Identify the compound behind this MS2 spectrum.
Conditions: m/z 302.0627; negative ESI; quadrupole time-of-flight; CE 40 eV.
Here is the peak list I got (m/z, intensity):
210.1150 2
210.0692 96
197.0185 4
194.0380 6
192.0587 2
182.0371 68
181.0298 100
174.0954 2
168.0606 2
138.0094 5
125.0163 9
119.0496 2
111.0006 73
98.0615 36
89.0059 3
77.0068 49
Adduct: [M-H]-
Neutral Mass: 303.0696
Precursor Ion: C13H17ClNO3S-
Fragments: 210.0692 C11H13ClNO-; 182.0371 C9H9ClNO-; 111.0006 C6H4Cl-; 98.0615 C5H8NO-; 77.0068 C2H5OS-
Formula: C13H18ClNO3S
Rdbe: 5
Groups: amide; alcohol; benzene ring; aryl chloride
Smiles: CCC(NC(=O)CS(=O)CCO)c1ccc(Cl)cc1
